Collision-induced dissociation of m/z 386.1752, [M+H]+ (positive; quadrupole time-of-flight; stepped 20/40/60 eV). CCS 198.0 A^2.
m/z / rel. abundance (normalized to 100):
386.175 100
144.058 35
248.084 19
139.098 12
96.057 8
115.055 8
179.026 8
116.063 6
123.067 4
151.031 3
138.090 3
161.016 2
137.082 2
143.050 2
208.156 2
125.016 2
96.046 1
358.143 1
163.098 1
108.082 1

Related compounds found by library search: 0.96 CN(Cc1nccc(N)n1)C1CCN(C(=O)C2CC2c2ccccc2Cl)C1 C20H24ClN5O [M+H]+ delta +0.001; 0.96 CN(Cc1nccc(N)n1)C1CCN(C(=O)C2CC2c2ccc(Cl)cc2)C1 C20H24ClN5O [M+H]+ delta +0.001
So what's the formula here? C20H24ClN5O
What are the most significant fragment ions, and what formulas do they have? 248.084 C14H15ClNO+, 139.098 C6H11N4+, 96.057 C4H6N3+
Structure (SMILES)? CN(Cc1nccc(N)n1)C1CCN(C(=O)C2CC2c2cccc(Cl)c2)C1
